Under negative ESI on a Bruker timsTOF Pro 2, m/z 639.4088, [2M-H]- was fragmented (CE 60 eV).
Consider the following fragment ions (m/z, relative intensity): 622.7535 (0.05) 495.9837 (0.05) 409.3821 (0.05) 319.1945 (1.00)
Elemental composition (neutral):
C14H24N8O
